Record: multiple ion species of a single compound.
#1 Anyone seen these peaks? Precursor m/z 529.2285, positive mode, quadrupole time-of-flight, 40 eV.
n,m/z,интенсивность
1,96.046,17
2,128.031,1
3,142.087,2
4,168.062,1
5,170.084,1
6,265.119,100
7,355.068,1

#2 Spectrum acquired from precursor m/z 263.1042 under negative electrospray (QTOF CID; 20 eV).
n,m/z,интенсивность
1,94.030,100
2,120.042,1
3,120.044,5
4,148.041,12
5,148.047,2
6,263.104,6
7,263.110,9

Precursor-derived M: 264.1106 from 529.2285 as [2M+H]+, 264.1115 from 263.1042 as [M-H]-.
formula: C13H16N2O4
fragments: from the [2M+H]+ precursor, 265.119 C13H17N2O4+; 96.046 C5H6NO+
smiles: CC(Oc1cccnc1)C(=O)N1CCCC1C(=O)O
name: 1-[2-(pyridin-3-yloxy)propanoyl]pyrrolidine-2-carboxylic acid
